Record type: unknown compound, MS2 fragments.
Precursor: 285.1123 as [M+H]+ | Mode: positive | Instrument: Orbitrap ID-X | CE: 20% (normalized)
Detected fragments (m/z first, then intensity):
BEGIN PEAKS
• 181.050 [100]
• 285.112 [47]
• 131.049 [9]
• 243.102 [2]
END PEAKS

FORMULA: C17H16O4
NAME: Flavokawain b
SMILES: COc1cc(O)c(C(=O)C=Cc2ccccc2)c(OC)c1
